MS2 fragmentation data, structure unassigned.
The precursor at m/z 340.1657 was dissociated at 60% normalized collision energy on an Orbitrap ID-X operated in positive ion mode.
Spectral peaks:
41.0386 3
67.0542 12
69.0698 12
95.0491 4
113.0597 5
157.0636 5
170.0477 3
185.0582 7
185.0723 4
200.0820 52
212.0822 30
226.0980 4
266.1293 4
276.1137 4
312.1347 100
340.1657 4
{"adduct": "[M+H]+", "formula": "C19H21N3O3", "rdbe": "11", "smiles": "CCOC(=O)C1CCN(c2c(C#N)cnc3cc(OC)ccc23)CC1"}
